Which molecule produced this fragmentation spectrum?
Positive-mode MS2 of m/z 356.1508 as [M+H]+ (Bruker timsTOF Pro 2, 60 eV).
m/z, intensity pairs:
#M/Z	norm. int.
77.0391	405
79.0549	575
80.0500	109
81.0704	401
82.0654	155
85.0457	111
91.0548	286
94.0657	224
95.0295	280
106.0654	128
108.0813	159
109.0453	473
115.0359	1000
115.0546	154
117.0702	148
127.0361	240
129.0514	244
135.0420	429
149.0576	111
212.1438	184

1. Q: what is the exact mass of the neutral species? 355.1429
2. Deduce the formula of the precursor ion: C15H25F3NO3S+
3. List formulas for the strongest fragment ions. 135.0420 C6H6F3+, 115.0359 C6H5F2+, 109.0453 C7H6F+, 81.0704 C6H9+, 77.0391 C6H5+
4. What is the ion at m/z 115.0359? C6H5F2+
5. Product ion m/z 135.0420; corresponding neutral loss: C9H19NO3S
6. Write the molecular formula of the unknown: C15H24F3NO3S
7. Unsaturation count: 3
8. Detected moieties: alcohol, tertiary amine, piperidine, trifluoromethyl
9. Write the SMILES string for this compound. O=S1(=O)CCC(O)(CN2CCC(C(F)(F)F)C3(CCC3)C2)CC1
